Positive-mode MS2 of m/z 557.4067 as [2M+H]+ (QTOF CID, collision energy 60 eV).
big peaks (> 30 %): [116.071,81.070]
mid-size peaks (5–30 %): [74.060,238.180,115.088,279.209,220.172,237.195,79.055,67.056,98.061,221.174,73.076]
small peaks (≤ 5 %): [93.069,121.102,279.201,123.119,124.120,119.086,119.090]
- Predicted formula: C16H26N2O2
- Write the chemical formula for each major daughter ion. 115.088 C5H11N2O+; 81.070 C6H9+; 74.060 C3H8NO+
- Proper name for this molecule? N-(1-acetylazetidin-3-yl)-3,3-dicyclobutylpropanamide
- Enter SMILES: CC(=O)N1CC(NC(=O)CC(C2CCC2)C2CCC2)C1
